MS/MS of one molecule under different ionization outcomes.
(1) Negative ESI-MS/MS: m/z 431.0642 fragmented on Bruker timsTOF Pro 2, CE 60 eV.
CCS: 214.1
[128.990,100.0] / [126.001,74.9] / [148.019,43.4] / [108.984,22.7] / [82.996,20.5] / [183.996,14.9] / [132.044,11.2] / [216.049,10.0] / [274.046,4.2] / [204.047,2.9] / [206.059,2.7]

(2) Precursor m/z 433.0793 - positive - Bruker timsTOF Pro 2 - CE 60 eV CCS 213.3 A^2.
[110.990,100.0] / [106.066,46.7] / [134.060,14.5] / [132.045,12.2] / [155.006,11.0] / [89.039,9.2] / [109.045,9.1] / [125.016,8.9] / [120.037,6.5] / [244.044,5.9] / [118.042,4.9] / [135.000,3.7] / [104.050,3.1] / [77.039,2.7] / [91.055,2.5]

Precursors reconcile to 432.0715 from 431.0642 as [M-H]-, 432.0720 from 433.0793 as [M+H]+.
Q: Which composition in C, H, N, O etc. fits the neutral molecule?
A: C21H18ClFN2O3S
Q: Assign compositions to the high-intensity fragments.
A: from the [M-H]- precursor, 216.049 C12H10NOS-, 132.044 C8H6NO-, 126.001 C5H4NOS-, 108.984 C6H2Cl-, 82.996 C4H3S-
Q: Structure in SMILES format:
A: O=C(NC(CO)c1ccc(Cl)c(F)c1)c1ccc(CNC(=O)c2cccs2)cc1
